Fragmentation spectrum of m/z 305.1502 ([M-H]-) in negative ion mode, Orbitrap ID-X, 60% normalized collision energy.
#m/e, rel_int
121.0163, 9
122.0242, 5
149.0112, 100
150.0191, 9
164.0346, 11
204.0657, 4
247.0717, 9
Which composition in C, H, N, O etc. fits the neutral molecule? C16H22N2O4
Molecular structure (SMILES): CC(C)Oc1ccc(NC(=O)C2CCCC(=O)N2)cc1OC
